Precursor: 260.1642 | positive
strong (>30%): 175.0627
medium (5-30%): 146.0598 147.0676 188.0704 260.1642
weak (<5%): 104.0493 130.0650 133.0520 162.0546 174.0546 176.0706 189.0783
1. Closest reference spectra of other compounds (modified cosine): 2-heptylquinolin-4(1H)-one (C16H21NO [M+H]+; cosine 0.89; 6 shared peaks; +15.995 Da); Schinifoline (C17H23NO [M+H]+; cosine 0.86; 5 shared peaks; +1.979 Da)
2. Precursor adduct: [M+H]+
3. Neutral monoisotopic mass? 259.1572
4. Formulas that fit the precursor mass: C6H19F2N7O2 (+0.4 ppm), C16H21NO2 (-1.2 ppm), C11H22ClN5 (+2.1 ppm), C9H21N7S (-3.8 ppm), C11H21F4NO (+3.8 ppm); 6 CHNOPSFCl formulas within 5 ppm
5. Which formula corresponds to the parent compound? C16H21NO2
6. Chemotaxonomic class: Organoheterocyclic compounds / Quinolines and derivatives
7. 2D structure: C(CCC)CCCc1[nH]c2ccccc2c(=O)c1O
8. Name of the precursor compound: 2-HEPTYL-3-HYDROXY-4-QUINOLONE
9. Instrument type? Orbitrap ID-X
10. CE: 60% (normalized)
